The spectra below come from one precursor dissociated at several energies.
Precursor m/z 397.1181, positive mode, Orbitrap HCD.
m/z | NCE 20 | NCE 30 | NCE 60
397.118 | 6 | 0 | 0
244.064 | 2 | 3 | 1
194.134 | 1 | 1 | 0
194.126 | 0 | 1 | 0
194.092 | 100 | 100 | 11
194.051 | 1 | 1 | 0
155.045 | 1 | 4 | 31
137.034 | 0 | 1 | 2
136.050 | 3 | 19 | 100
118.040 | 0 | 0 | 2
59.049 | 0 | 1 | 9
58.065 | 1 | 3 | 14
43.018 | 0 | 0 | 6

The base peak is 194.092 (C9H12N3O2+) when the collision energy is low and 136.050 (C6H6N3O+) when it is high.
adduct: [M+H]+
fragments: 194.092 C9H12N3O2+; 136.050 C6H6N3O+; 58.065 C3H8N+
formula: C19H17ClN6O2
smiles: CC(=O)c1cc(C(=O)NC(C)Cn2ccc(-c3ccc(C#N)c(Cl)c3)n2)[nH]n1
